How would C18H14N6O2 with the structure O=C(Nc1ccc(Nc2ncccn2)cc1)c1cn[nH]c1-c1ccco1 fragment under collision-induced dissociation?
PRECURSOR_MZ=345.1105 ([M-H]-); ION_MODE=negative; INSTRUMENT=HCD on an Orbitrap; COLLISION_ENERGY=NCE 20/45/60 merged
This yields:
strong (>30%): 133.0402 [C7H5N2O-] 345.1099 [C18H13N6O2-]
medium (5-30%): 105.0455 [C6H5N2-] 185.0827 [C10H9N4-] 211.0620 [C11H7N4O-]
weak (<5%): 65.9982 92.0139 95.0499
